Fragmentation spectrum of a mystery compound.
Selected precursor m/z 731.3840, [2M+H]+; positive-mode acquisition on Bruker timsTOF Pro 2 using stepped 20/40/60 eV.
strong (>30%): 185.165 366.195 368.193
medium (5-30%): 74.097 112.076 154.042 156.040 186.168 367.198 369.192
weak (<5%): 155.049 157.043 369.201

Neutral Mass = 365.1870
Precursor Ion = C38H57Cl2N6O4+
Fragments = 366.195 C19H29ClN3O2+, 185.165 C10H21N2O+, 154.042 C8H9ClN+
Formula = C19H28ClN3O2
Rdbe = 7
Groups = amide; aniline nitrogen; benzene ring; piperidine; aryl chloride
Smiles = Cc1ccc(Cl)c(NCC(=O)N2CCC(C(=O)N(C)C(C)C)CC2)c1
